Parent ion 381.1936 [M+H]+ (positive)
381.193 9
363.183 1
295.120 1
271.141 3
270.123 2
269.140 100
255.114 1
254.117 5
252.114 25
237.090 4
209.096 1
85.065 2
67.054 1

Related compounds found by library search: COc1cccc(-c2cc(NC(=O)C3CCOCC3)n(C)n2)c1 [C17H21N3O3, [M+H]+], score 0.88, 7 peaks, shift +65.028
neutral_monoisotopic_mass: 380.1848
Give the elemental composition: C21H24N4O3
Best-matching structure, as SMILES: COc1ccc(-n2c(C)c(C)c3c(NC(=O)C4CCOCC4)ncnc32)cc1
Instrument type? Bruker timsTOF Pro 2
CE: 40 eV
CCS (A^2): 197.2
